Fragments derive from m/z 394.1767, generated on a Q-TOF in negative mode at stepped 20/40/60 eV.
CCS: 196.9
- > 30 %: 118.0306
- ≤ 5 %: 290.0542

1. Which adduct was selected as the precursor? [M+HCOO]-
2. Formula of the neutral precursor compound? C21H23N3O2
3. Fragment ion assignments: 118.0306 C7H4NO-
4. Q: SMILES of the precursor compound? N#Cc1ccccc1OCC(=O)NCc1cccc(CN2CCCC2)c1
